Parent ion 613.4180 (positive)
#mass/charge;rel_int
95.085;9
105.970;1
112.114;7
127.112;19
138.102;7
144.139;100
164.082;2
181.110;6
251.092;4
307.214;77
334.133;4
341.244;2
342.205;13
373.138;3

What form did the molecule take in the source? [2M+H]+. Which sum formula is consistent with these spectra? C16H26N4O2. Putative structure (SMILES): COCC1CCC(NC(=O)NC2CCc3cn[nH]c3C2)CC1. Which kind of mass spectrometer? Bruker timsTOF Pro 2. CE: 40 eV. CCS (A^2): 254.4.
